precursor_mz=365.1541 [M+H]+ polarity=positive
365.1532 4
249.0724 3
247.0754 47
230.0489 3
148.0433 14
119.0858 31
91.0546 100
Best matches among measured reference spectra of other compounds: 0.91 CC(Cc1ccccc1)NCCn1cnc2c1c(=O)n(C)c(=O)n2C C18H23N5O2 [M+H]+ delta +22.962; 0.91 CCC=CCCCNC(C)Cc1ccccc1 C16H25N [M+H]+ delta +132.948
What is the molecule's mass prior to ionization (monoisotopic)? 364.1457
Candidate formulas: C20H26Cl2N2 (-1.3 ppm), C18H24N2O4S (+3.1 ppm), C13H24F4N2O3S (+6.7 ppm), C14H17F5N6 (+9.2 ppm); 89 CHNOPSFCl formulas within 10 ppm
Which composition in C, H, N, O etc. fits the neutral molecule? C18H24N2O4S
Structure, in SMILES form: CCC(NC(=O)C1CC(=O)N(C2CCS(=O)(=O)C2)C1)c1ccccc1
Any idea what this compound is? 1-(1,1-dioxo-1lambda6-thiolan-3-yl)-5-oxo-N-(1-phenylpropyl)pyrrolidine-3-carboxamide
Instrument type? Bruker timsTOF Pro 2
CE: 20/40/60 eV combined
Collision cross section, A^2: 185.4
